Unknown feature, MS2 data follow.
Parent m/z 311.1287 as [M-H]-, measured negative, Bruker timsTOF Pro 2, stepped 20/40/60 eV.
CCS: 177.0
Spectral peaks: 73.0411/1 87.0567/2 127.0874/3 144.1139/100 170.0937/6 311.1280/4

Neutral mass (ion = [M-H]-): 311.1287 + 1.0073 = 312.1360 Da.
formula_candidates=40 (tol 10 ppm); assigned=C14H21ClN4O2; error=+2.2 ppm; rdbe=6
Interpretation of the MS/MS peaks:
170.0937 C7H12N3O2-, loss of C7H8ClN
144.1139 C6H14N3O-, loss of C8H6ClNO
The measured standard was N-(2-amino-2-methylpropyl)-2-({[(4-chlorophenyl)methyl]carbamoyl}amino)acetamide (C14H21ClN4O2), SMILES c1cc(CNC(=O)NCC(=O)NCC(C)(C)N)ccc1Cl.
